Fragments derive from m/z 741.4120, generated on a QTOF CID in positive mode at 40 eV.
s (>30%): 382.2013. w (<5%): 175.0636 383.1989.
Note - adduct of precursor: [2M+Na]+. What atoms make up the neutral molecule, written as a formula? C19H26FN5O. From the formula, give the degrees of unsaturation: 9. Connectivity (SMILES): CC(NC(=O)NCC1(c2cccc(F)c2)CCCCC1)c1nncn1C.
